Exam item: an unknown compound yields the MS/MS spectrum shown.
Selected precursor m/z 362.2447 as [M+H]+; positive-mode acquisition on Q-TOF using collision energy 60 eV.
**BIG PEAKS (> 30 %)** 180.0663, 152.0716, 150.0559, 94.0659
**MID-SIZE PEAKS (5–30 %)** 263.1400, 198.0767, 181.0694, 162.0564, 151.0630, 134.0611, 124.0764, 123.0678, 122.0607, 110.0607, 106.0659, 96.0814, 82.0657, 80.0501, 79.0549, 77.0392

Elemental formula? C20H31N3O3. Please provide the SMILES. CC1CCC(C)N1C1CCCN(C(=O)c2coc(C3CCOCC3)n2)C1.
